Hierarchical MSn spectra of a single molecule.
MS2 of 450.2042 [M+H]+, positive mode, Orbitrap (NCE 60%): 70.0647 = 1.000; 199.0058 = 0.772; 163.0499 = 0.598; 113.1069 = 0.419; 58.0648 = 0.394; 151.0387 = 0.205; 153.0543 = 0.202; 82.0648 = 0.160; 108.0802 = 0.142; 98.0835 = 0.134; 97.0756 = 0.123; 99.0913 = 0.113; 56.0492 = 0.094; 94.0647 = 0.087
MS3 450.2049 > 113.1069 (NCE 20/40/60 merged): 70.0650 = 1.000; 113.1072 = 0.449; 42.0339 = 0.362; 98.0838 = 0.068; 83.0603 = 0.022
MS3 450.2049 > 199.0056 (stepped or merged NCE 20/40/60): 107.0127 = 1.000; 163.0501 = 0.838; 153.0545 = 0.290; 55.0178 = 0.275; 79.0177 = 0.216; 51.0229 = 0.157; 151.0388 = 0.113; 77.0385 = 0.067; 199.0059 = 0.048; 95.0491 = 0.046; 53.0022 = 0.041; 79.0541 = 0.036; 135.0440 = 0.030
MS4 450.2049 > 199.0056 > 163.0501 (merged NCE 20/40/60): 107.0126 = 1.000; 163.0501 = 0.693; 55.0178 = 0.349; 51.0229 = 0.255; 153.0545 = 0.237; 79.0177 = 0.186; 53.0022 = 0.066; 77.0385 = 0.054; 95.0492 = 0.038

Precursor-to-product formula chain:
C22H32N3O5S+ -(C16H19NO5S)-> C6H13N2+
C22H32N3O5S+ -(C14H25N3O)-> C8H7O4S+
{"formula": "C22H31N3O5S", "smiles": "CN1CCN(CC#CCOC2CCN(S(=O)(=O)c3ccc4c(c3)OCCO4)CC2)CC1"}
